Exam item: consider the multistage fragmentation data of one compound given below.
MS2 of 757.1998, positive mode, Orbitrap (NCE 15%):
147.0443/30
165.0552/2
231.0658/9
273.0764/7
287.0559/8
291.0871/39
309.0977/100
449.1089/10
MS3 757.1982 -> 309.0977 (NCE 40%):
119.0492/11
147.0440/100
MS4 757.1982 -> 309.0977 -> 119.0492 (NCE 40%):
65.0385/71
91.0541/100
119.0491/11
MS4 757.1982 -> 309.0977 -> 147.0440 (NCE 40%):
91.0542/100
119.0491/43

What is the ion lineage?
C36H37O18+ -(C21H20O11)-> C15H17O7+ -(C7H10O6)-> C8H7O+
C36H37O18+ -(C21H20O11)-> C15H17O7+ -(C6H10O5)-> C9H7O2+
1. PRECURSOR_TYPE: [M+H]+
2. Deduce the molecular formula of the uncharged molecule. C36H36O18
3. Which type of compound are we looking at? Phenylpropanoids and polyketides > Flavonoids > Flavonoid glycosides
4. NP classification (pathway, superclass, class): Shikimates and Phenylpropanoids > Flavonoids
5. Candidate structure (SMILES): c1(C=CC(=O)OC2C(Oc3c(-c4ccc(O)cc4)oc4cc(OC5OC(CO)C(O)C(O)C5O)cc(O)c4c3=O)OC(CO)C(O)C2O)ccc(O)cc1
